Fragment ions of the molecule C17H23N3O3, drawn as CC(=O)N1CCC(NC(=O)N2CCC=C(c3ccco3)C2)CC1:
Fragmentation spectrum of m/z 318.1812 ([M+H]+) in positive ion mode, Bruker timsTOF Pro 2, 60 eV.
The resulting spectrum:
68.051;12 [C4H6N+] 77.040;48 [C6H5+] 79.056;38 [C6H7+] 81.034;17 [C5H5O+] 91.055;39 [C7H7+] 92.047;18 92.050;18 [C6H6N+] 93.071;17 [C7H9+] 97.076;26 [C5H9N2+] 103.056;20 [C8H7+] 104.059;11 120.081;18 [C8H10N+] 121.082;14 122.097;100 [C8H12N+] 130.066;15 [C9H8N+] 150.094;25 [C9H12NO+]
CCS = 175.9
